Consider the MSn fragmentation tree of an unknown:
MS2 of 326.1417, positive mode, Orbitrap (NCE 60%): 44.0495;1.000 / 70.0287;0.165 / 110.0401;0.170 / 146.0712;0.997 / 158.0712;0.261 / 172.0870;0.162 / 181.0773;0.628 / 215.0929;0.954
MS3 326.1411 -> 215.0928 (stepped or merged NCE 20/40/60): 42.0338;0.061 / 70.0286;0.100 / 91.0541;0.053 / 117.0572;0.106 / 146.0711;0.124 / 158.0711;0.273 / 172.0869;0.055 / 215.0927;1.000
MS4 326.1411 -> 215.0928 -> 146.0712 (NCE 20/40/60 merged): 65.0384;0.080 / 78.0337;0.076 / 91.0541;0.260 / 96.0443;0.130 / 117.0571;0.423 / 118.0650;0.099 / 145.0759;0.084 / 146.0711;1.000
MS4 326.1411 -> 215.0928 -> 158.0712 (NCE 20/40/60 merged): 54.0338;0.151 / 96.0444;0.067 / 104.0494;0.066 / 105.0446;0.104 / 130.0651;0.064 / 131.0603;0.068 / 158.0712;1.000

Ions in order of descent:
C17H17FN5O+ -(C6H6FN)-> C11H11N4O+ -(C3H3NO)-> C8H8N3+
C17H17FN5O+ -(C6H6FN)-> C11H11N4O+ -(C2H3NO)-> C9H8N3+
Adduct: [M+H]+
Formula: C17H16FN5O
Smiles: c1cc(F)ccc1NC(=O)NCCn1ccc(-c2ccccn2)n1
